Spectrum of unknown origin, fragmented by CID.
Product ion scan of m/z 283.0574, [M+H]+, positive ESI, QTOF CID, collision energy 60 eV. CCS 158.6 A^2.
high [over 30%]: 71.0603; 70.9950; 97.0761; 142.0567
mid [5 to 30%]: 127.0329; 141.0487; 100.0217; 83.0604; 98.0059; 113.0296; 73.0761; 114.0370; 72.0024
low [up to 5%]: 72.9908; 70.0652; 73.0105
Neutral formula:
C12H14N2O2S2
Molecular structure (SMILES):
CN(C)c1nc(CS(=O)(=O)c2ccccc2)cs1
